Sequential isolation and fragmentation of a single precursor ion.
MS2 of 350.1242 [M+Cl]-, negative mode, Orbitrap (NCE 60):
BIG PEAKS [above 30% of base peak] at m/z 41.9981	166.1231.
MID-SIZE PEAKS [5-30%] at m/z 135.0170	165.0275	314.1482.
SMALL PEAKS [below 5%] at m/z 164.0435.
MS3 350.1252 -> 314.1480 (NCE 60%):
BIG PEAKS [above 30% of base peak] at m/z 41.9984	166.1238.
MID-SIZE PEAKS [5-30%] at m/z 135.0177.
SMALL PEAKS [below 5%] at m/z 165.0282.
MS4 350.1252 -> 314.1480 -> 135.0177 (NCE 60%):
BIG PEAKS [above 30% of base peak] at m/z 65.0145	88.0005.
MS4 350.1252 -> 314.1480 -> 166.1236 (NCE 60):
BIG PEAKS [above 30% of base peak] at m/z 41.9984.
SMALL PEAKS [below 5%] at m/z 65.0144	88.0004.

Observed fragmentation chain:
C15H20ClF3N3O- -(ClH)-> C15H19F3N3O- -(C11H17NO)-> C4H2F3N2-
C15H20ClF3N3O- -(ClH)-> C15H19F3N3O- -(C5H3F3N2)-> C10H16NO-
Question: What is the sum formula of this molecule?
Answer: C15H20F3N3O
Question: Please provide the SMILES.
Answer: O=C(NCc1ncc(C(F)(F)F)[nH]1)C1CC1C1CCCCC1
